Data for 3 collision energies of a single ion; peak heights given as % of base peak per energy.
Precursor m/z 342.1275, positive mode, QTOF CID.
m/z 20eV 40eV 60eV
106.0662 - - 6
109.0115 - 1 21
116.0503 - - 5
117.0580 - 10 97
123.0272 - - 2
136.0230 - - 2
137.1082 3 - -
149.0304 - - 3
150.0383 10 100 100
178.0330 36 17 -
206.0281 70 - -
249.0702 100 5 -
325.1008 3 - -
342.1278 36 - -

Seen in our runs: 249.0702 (C12H13N2O2S+) tops the low-energy scan, 150.0383 (C8H8NS+) tops the high-energy scan.
Precursor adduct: [M+H]+
Formula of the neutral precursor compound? C18H19N3O2S
Report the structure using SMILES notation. O=C(CN1C(=O)CSc2ccccc21)NCCNc1ccccc1
